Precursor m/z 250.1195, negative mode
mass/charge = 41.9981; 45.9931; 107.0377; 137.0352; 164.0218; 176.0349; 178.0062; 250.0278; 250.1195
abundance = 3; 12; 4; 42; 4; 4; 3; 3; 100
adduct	[M-H]-
neutral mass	251.1270
formula	C12H17N3O3
class	Carboxylic acids and derivatives
smiles	CC(C)CC(N)C(=O)Nc1ccc([N+](=O)[O-])cc1
instrument	Orbitrap ID-X
collision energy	stepped or merged NCE 20/45/60
